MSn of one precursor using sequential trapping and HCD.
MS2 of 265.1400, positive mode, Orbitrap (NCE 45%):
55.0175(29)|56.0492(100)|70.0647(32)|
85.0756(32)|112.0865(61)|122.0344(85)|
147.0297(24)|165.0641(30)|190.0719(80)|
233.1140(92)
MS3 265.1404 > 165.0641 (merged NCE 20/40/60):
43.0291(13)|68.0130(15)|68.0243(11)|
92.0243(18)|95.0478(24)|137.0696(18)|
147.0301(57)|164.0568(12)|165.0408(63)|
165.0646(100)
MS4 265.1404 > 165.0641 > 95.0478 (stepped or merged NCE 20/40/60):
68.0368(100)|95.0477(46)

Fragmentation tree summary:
C11H17N6O2+ -(C5H10NO)-> C6H7N5O+
- Fragmented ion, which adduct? [M+H]+
- Formula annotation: C11H16N6O2
- Structure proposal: COCc1cc(=O)n2[nH]c(N3CCNCC3)nc2n1
